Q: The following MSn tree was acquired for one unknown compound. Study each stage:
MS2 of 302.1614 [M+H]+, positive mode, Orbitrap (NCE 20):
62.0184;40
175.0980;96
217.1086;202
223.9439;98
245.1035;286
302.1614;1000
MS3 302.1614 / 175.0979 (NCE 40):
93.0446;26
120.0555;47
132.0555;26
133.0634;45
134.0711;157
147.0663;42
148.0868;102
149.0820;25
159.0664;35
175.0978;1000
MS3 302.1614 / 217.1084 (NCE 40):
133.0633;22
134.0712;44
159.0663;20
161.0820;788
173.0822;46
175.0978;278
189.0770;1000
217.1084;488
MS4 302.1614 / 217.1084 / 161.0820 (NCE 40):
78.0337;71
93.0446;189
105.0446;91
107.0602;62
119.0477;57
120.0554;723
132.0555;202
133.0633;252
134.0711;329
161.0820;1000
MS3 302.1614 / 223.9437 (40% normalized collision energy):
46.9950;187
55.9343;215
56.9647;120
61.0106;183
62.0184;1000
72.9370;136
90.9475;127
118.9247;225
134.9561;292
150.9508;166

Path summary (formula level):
C15H20N5O2+, minus C6H9NO2 gives C9H11N4+
C15H20N5O2+, minus C4H7NO gives C11H13N4O+, minus C3H4O gives C8H9N4+
Question: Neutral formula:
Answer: C15H19N5O2
Question: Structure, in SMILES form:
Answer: Cn1c(N2CCOC(C(=O)NC3CC3)C2)nc2cccnc21
